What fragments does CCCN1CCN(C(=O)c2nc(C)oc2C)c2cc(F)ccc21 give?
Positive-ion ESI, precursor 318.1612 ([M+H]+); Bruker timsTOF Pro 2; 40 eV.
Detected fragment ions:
mass/charge	RA	Ion
82.0298	16
96.0454	4
124.0405	100	C6H6NO2+
151.0671	3	C8H8FN2+
165.0828	79	C9H10FN2+
193.1144	4	C11H14FN2+
194.1222	14	C11H15FN2+
Ion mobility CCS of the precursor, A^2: 171.7
